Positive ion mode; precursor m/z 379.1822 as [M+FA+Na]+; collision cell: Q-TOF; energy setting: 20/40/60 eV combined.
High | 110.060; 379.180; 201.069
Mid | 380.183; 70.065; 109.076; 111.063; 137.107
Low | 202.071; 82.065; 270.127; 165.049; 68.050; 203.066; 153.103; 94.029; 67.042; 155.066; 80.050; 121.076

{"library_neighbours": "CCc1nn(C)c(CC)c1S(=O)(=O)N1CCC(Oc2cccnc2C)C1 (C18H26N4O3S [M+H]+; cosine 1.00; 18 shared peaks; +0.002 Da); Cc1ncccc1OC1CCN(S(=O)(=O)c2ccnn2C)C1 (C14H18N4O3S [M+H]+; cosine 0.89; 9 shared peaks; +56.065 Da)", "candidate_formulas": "C9H23FN8O3 (-0.7 ppm), C16H26N2O4 (-5.7 ppm), C9H26N8O2S (-7.9 ppm), C14H31ClN2OS (+9.5 ppm); 20 CHNOPSFCl formulas within 10 ppm", "formula": "C16H26N2O4", "groups": "amide, lactam, methoxy", "smiles": "COC1CCCCN(CC(=O)N2CCOCC3(CC3)C2)C1=O"}
